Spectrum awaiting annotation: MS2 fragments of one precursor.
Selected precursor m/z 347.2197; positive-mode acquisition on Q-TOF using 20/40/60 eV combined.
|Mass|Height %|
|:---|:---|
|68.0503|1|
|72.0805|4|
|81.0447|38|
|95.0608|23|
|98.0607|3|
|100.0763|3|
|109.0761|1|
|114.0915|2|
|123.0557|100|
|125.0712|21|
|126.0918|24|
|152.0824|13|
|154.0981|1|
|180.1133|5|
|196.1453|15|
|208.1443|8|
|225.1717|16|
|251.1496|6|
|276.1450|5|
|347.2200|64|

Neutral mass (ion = [M+H]+): 347.2197 - 1.0073 = 346.2124 Da.
Mass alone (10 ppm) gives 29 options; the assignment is C17H26N6O2, error +2.0 ppm, RDBE 8.
Observed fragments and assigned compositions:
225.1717 C11H21N4O+, loss of C6H6N2O
208.1443 C11H18N3O+, loss of C6H9N3O
196.1453 C10H18N3O+, loss of C7H9N3O
152.0824 C7H10N3O+, loss of C10H17N3O
126.0918 C7H12NO+, loss of C10H15N5O
125.0712 C6H9N2O+, loss of C11H18N4O
123.0557 C6H7N2O+, loss of C11H20N4O
95.0608 C5H7N2+, loss of C12H20N4O2
81.0447 C4H5N2+, loss of C13H22N4O2
Here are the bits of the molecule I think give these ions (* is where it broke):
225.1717 *NCC1OCCN(CC)C1c1ccnn1C
208.1443 *CC1OCCN(CC)C1c1ccnn1C
196.1453 *C1OCCN(CC)C1c1ccnn1C
152.0824 *CNC(=O)CCc1c[nH]cn1
Note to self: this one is CCN1CCOC(CNC(=O)CCc2c[nH]cn2)C1c1ccnn1C, C17H26N6O2.
